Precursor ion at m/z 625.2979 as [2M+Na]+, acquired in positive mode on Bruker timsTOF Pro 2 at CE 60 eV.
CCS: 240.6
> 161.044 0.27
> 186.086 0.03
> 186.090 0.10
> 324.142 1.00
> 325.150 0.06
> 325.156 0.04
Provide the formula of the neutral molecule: C15H19N5O2
Precursor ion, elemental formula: C30H38N10NaO4+
Give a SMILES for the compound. COc1cccc2c1CCN(C(=O)NCc1ncnn1C)C2
